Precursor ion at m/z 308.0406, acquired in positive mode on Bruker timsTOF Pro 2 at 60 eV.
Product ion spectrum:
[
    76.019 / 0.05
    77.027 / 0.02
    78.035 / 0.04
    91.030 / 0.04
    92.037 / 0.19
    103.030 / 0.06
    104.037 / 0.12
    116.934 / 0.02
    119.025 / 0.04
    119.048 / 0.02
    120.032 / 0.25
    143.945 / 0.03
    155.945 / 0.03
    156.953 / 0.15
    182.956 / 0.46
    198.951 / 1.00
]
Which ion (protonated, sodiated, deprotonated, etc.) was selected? [M+H]+. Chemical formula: C13H14BrN3O. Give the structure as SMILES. CC1CCCC1c1nc(-c2cncc(Br)c2)no1.
